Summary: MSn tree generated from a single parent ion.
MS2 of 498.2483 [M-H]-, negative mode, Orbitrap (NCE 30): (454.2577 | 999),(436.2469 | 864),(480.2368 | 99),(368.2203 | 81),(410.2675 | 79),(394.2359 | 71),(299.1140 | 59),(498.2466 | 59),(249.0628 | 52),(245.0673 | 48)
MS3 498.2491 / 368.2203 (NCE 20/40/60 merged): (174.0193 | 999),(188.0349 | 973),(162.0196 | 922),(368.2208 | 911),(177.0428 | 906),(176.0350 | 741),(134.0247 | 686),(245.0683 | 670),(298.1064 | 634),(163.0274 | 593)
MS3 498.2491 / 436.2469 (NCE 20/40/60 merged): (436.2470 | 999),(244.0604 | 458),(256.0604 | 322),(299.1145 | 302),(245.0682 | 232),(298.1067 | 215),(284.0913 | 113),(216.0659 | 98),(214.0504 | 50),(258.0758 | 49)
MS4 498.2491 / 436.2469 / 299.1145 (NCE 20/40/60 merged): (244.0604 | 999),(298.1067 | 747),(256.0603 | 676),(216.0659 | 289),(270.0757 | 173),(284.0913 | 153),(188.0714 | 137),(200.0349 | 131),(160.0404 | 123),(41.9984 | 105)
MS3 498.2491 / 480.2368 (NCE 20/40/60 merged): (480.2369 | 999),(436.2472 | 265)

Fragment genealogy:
C28H36NO7-, minus H2O gives C28H34NO6-
Question: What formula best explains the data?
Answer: C28H37NO7
Question: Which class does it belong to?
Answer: Organic acids and derivatives > Carboxylic acids and derivatives > Amino acids, peptides, and analogues
Question: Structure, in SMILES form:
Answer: CC(C)=CCCC(C)=CCCC(C)=CCc1c(O)cc2c(c1O)CN(C(CCC(=O)O)C(=O)O)C2=O
